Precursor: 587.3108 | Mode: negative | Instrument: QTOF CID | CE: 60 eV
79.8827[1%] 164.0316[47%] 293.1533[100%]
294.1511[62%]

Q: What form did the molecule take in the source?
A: [2M-H]-
Q: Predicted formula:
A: C15H22N2O4
